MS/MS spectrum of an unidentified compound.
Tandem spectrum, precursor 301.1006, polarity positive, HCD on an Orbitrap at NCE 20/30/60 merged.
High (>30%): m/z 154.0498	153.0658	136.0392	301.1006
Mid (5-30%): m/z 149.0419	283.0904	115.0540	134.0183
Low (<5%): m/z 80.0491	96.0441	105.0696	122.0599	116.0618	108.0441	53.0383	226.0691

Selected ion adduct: [M+H-H2O]+. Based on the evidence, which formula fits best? C16H18N2O3S. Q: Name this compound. N-[(4-hydroxy-4,5,6,7-tetrahydro-1-benzothiophen-4-yl)methyl]-1-methyl-2-oxo-1,2-dihydropyridine-3-carboxamide. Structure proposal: Cn1cccc(C(=O)NCC2(O)CCCc3sccc32)c1=O.
